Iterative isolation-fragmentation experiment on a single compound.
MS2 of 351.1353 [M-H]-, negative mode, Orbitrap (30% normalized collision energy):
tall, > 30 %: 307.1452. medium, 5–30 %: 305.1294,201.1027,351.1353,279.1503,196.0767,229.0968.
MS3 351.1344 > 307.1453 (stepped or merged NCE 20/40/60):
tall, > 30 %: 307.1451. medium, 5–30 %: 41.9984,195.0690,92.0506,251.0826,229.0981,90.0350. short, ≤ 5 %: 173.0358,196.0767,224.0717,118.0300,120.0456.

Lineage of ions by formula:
C20H19N2O4- -(CO2)-> C19H19N2O2-
Question: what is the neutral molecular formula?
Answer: C20H20N2O4
Question: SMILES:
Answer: O=C(O)c1cccc(C(=O)Nc2cccc(C(=O)N3CCCCC3)c2)c1
